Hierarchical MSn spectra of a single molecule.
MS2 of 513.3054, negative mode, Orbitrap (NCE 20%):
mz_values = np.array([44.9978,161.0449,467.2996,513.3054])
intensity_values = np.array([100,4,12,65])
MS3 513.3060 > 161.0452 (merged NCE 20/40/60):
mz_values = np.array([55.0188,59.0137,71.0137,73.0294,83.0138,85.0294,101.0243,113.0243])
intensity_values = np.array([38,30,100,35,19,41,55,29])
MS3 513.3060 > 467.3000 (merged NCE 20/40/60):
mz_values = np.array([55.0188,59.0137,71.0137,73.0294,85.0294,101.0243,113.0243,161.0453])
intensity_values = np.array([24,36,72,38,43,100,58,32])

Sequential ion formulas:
C27H45O9- -(C21H36O4)-> C6H9O5-
C27H45O9- -(CH2O2)-> C26H43O7-
adduct	[M+HCOO]-
formula	C26H44O7
class	Terpene glycosides
smiles	CC1(O)CC23CCC4C(C)(C)C(OC5OC(CO)C(O)C(O)C5O)CCC4(C)C2CCC1C3
